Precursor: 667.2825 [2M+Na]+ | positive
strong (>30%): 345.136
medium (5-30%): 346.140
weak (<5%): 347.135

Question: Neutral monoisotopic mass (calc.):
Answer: 322.1463
Question: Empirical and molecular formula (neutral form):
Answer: C15H22N4O2S
Question: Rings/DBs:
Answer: 7
Question: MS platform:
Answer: Bruker timsTOF Pro 2
Question: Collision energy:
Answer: 20 eV
Question: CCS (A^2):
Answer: 264.3
